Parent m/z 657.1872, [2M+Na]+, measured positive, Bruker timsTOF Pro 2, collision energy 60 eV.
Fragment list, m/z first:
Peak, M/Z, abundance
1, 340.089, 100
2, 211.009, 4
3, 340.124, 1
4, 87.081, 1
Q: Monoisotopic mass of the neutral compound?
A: 317.0987
Q: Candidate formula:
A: C13H14F3N3O3
Q: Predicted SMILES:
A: O(C)C(C)(CC)c1nc(-c2ccc(C(F)(F)F)[nH]c2=O)no1
